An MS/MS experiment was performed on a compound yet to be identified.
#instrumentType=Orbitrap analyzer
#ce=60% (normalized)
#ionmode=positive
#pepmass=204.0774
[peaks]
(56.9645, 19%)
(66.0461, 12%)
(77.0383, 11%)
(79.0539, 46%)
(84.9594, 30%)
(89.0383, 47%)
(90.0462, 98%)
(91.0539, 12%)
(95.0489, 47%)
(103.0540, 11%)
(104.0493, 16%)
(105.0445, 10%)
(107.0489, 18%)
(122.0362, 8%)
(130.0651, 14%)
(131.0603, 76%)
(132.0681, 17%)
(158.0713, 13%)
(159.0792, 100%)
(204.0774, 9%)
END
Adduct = [M+H]+
Formula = C10H9N3O2
Smiles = O=C(O)Cc1ccc(-n2cnnc2)cc1
